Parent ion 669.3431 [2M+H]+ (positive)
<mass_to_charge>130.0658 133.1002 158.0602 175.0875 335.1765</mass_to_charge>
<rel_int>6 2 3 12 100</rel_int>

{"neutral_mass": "334.1681", "formula": "C21H22N2O2", "fragments": "335.1765 C21H23N2O2+, 175.0875 C10H11N2O+, 130.0658 C9H8N+", "groups": "amide; benzene ring; pyridine", "smiles": "c12ccccc1[nH]c(=O)cc2CNC(=O)CCc1ccc(CC)cc1", "instrument": "Bruker timsTOF Pro 2", "collision_energy": "20/40/60 eV combined", "ccs": "248.8"}
